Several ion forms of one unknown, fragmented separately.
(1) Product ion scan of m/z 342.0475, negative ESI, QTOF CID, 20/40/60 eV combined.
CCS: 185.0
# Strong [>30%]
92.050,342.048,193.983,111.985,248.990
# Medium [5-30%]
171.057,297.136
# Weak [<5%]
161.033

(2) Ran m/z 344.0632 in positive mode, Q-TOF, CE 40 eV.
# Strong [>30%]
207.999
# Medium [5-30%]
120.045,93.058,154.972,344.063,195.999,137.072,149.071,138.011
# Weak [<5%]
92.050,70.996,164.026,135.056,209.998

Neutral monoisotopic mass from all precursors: 343.0548 from 342.0475 as [M-H]-; 343.0559 from 344.0632 as [M+H]+.
{"formula": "C17H14ClN3OS", "fragments": "from the [M-H]- precursor, 248.990 C11H6ClN2OS-; 193.983 C9H5ClNS-; 92.050 C6H6N-", "smiles": "O=C(Cc1cccnc1)NCc1cnc(-c2ccc(Cl)cc2)s1"}
